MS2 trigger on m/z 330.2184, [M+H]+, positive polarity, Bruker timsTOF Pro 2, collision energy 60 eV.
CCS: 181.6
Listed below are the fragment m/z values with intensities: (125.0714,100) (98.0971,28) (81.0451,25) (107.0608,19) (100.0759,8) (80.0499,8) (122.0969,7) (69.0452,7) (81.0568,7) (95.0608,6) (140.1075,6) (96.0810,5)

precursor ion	C19H28N3O2+
fragments	125.0714 C6H9N2O+; 122.0969 C8H12N+; 107.0608 C6H7N2+; 100.0759 C5H10NO+; 98.0971 C6H12N+; 81.0451 C4H5N2+; 80.0499 C5H6N+; 69.0452 C3H5N2+
formula	C19H27N3O2
groups	alcohol, tertiary amine, benzene ring, piperidine, pyrazole
smiles	Cc1cccc(C)c1OC1CCN(CC(O)Cn2cccn2)CC1
